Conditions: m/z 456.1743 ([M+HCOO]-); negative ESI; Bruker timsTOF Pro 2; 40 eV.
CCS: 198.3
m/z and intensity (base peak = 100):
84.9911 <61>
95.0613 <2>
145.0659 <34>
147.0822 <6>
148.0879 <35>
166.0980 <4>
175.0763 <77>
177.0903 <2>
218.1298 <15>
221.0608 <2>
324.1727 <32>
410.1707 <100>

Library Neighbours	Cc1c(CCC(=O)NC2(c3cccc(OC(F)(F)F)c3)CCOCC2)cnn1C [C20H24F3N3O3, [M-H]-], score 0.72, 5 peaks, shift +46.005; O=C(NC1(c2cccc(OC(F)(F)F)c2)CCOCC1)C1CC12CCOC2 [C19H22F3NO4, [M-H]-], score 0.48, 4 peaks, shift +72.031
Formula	C20H24F3N3O3
Smiles	Cn1cc(CCC(=O)NC2(c3cccc(OC(F)(F)F)c3)CCOCC2)c(C)n1
Name	3-(1,3-dimethyl-1H-pyrazol-4-yl)-N-{4-[3-(trifluoromethoxy)phenyl]oxan-4-yl}propanamide
